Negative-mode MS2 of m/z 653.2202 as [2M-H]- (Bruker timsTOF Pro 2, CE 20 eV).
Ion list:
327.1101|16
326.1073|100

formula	C15H21NO5S
fragments	326.1073 C15H20NO5S-
